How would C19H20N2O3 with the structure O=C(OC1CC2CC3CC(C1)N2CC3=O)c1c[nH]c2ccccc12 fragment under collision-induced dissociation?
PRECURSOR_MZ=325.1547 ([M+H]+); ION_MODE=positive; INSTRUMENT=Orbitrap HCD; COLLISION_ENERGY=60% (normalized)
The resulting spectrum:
strong (>30%): 164.1070
medium (5-30%): 68.0492 79.0539 96.0441 97.0520 136.1120 144.0444
weak (<5%): 94.0649 107.0853 182.1178
